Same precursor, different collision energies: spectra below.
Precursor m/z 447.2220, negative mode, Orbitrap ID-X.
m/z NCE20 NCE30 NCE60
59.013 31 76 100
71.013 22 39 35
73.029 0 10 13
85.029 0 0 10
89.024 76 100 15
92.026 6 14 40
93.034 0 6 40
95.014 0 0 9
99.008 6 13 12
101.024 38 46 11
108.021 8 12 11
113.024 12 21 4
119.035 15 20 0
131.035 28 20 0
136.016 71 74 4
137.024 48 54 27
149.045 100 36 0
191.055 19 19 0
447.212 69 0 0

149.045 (C5H9O5-) is most intense at low collision energy but is overtaken by 59.013 (C2H3O2-) at high collision energy.
Question: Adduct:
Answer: [M-H]-
Question: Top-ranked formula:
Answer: C21H36O10
Question: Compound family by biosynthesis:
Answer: Terpenoids / Monoterpenoids
Question: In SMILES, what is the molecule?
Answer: CC(C)=CCCC(C)=CCOC1OC(COC2OCC(O)(CO)C2O)C(O)C(O)C1O
Question: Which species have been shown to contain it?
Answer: Hypoxis obtusa, Hypoxis acuminata
